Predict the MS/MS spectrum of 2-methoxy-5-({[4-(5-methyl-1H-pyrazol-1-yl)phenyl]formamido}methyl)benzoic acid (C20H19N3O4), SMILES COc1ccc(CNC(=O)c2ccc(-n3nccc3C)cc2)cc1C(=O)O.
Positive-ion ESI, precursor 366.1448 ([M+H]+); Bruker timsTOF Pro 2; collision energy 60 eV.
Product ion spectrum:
185.072	258	C11H9N2O+
165.055	154	C9H9O3+
158.084	109	C10H10N2+
157.077	148	C10H9N2+
133.029	999	C8H5O2+
116.050	108	C8H6N+
105.034	377	C7H5O+
77.039	314	C6H5+
